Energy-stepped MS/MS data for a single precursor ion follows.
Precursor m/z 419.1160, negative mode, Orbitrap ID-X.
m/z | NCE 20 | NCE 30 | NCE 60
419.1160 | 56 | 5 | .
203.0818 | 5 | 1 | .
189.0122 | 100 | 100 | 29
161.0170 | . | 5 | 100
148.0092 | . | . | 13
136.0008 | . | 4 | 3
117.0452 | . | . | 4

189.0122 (C9H5N2OS-) dominates at low energy and 161.0170 (C8H5N2S-) at high energy.
What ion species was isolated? [M-H]-
Propose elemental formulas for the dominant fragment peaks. 189.0122 C9H5N2OS-, 161.0170 C8H5N2S-, 148.0092 C7H4N2S-
Provide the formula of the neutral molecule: C20H19F3N4OS
Deduced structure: O=C(CSc1nc2ccccc2[nH]1)N1CCN(c2cccc(C(F)(F)F)c2)CC1
What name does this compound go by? 2-[(2-oxo-2-{4-[3-(trifluoromethyl)phenyl]-1-piperazinyl}ethyl)sulfanyl]-1H-benzimidazole
